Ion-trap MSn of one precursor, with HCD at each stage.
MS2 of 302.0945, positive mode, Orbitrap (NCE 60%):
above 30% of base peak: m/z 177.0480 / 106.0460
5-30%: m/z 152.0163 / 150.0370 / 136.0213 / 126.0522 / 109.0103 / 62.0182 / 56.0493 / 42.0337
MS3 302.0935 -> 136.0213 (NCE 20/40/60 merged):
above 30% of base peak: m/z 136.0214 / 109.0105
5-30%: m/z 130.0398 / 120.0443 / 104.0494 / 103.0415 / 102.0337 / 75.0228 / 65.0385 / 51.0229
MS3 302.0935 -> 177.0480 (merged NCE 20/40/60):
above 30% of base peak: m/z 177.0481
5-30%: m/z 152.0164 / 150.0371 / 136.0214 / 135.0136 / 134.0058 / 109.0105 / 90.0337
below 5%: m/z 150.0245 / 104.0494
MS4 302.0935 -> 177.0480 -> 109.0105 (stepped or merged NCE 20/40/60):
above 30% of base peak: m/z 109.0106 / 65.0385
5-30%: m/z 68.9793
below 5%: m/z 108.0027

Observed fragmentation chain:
C13H15F3N3S+ -(C6H9F3N2)-> C7H6NS+
C13H15F3N3S+ -(C4H6F3N)-> C9H9N2S+
{"adduct": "[M+H]+", "formula": "C13H14F3N3S", "smiles": "FC(F)(F)CN1CCN(c2nsc3ccccc23)CC1", "name": "3-[4-(2,2,2-trifluoroethyl)piperazin-1-yl]-1,2-benzothiazole"}
